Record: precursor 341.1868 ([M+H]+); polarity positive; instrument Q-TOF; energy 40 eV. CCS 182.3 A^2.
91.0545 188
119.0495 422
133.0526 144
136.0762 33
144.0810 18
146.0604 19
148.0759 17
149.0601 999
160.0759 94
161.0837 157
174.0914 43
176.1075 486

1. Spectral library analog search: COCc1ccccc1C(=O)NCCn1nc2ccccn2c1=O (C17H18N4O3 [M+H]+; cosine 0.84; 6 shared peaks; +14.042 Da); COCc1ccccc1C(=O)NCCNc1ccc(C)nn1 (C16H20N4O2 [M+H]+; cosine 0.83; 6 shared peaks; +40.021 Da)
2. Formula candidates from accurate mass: C11H26FN6O3P (+2.1 ppm), C20H24N2O3 (+2.4 ppm), C18H26F2N2S (+3.1 ppm), C15H24F4N2O2 (+6.3 ppm); 41 CHNOPSFCl formulas within 10 ppm
3. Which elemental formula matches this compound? C20H24N2O3
4. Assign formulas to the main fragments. 176.1075 C11H14NO+; 149.0601 C9H9O2+; 119.0495 C8H7O+
5. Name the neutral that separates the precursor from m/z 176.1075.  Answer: C9H11NO2
6. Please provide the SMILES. c1(COC)ccccc1C(=O)NC1CCN(c2ccccc2OC)C1
